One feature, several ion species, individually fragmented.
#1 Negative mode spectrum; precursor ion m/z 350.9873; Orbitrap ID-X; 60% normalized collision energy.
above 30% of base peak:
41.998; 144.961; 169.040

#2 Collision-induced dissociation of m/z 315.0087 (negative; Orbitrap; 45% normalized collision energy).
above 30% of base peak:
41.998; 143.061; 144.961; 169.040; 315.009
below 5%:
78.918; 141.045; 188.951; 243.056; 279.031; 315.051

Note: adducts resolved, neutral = 316.0179 from 350.9873 as [M+Cl]-; 316.0160 from 315.0087 as [M-H]-.
1. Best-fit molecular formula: C16H10Cl2N2O
2. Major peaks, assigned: from the [M-H]- precursor, 169.040 C10H5N2O-, 144.961 C6H3Cl2-, 143.061 C9H7N2-, 41.998 CNO-
3. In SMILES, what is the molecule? O=C(Nc1cnc2ccccc2c1)c1ccc(Cl)c(Cl)c1
